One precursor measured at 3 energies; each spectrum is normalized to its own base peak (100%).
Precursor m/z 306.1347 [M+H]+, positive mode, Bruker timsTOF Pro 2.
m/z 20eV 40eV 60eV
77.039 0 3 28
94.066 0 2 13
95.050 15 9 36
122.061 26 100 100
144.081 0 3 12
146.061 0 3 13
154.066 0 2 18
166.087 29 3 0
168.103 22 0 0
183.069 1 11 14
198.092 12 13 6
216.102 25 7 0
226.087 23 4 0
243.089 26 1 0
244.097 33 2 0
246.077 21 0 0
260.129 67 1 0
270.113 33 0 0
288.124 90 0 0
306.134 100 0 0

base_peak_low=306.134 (C16H20NO5+); base_peak_high=122.061 (C7H8NO+)
1. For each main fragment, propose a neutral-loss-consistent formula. 288.124 C16H18NO4+; 270.113 C16H16NO3+; 260.129 C15H18NO3+; 246.077 C13H12NO4+; 244.097 C14H14NO3+; 243.089 C14H13NO3+; 226.087 C14H12NO2+; 216.102 C13H14NO2+
2. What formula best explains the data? C16H19NO5
3. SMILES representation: C(O)COc1ccc(NC(=O)C23CC(C(=O)O)(C2)C3)cc1C
